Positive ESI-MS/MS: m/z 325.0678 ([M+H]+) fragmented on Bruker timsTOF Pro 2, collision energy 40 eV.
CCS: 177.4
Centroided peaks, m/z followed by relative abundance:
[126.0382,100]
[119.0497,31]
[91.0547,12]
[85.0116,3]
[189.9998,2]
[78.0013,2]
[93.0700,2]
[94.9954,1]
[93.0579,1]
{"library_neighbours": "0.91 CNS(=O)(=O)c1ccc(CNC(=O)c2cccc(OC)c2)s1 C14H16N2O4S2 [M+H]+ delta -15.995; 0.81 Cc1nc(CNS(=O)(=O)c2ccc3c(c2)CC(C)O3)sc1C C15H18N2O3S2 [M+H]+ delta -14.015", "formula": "C14H16N2O3S2", "fragments": "119.0497 C8H7O+; 91.0547 C7H7+", "groups": "amide, sulfonamide, benzene ring, thiophene", "smiles": "c1ccc(C)c(C(=O)NCc2ccc(S(=O)(=O)NC)s2)c1", "name": "2-methyl-N-{[5-(methylsulfamoyl)thiophen-2-yl]methyl}benzamide"}
